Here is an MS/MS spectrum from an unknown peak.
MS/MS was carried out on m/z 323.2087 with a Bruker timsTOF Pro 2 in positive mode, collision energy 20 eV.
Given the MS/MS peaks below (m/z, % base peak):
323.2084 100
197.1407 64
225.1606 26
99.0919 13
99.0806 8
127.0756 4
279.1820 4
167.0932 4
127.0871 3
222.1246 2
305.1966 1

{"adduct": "[M+H]+", "formula": "C16H26N4O3", "rdbe": "6", "groups": "amide; tertiary amine; piperazine", "smiles": "CCc1nc(CN2CCN(C(=O)C3CCCOC3C)CC2)no1"}
